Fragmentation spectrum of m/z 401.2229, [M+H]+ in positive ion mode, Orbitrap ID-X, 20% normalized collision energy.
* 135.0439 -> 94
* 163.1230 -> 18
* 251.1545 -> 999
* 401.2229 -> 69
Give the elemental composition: C26H28N2O2. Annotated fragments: 251.1545 C17H19N2+, 135.0439 C8H7O2+. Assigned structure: COc1ccc(C(=O)CC(c2ccccc2)N2CCN(c3ccccc3)CC2)cc1.
